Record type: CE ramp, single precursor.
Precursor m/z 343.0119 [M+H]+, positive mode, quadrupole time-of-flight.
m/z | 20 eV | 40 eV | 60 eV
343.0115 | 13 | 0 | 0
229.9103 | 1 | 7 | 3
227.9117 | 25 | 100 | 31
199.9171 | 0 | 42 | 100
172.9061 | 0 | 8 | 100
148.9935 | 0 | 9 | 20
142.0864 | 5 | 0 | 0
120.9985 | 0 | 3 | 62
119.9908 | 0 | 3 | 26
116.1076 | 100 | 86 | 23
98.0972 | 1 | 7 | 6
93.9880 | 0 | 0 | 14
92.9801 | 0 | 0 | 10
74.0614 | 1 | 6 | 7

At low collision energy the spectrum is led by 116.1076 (C6H14NO+); at high energy, 199.9171 (C6H3BrNS+) takes over.
Question: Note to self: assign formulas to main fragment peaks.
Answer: 227.9117 C7H3BrNOS+, 199.9171 C6H3BrNS+, 148.9935 C7H3NOS+, 120.9985 C6H3NS+, 119.9908 C6H2NS+, 116.1076 C6H14NO+
Question: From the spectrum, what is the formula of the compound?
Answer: C13H15BrN2O2S
Question: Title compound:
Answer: 4-{2-bromo-6H-thieno[2,3-b]pyrrole-5-carbonyl}-2-ethylmorpholine
Question: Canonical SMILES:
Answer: CCC1CN(C(=O)c2cc3cc(Br)sc3[nH]2)CCO1
